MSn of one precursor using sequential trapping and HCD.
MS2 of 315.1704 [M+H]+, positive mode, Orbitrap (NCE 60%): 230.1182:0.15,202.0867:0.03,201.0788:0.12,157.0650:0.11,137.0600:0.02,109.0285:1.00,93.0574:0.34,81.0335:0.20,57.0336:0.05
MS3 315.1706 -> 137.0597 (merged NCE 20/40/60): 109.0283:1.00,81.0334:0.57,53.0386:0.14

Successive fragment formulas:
C18H23N2O3+ -(C10H14N2O)-> C8H9O2+
1. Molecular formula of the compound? C18H22N2O3
2. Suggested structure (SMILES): CCOc1ccc(Oc2ccc(NC(=O)C(C)CN)cc2)cc1
